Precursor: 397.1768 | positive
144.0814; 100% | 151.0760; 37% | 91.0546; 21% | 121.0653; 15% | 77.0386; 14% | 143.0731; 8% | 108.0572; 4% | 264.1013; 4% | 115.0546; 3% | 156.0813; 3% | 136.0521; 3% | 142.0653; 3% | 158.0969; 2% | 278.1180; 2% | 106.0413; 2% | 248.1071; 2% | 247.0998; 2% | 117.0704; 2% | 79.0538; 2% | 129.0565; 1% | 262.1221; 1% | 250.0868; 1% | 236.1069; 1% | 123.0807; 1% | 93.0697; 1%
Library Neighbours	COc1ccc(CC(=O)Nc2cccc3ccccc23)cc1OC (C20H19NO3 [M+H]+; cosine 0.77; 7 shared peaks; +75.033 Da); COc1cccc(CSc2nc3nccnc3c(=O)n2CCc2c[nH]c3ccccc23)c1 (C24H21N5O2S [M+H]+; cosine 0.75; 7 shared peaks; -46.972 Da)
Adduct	[M+H]+
Neutral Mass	396.1685
Formula	C22H24N2O5
Diagnostic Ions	91.0546 = benzyl/tropylium; 77.0386 = phenyl
Rdbe	12
Smiles	COc1cc(CN(CC(=O)O)C(=O)Cc2c[nH]c3cccc(C)c23)cc(OC)c1
Instrument	Bruker timsTOF Pro 2
Collision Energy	60 eV
Ccs	198.3
